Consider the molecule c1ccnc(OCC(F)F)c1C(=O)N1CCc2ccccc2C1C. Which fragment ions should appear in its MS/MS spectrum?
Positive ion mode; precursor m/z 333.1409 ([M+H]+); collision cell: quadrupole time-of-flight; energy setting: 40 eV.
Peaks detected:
91.0546:6 96.0247:7 106.0293:3 110.0406:2 122.0241:5 124.0198:4 131.0861:9 138.0353:3 158.0416:5 165.0463:2 166.0305:16 186.0369:100
Collision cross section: 172.1
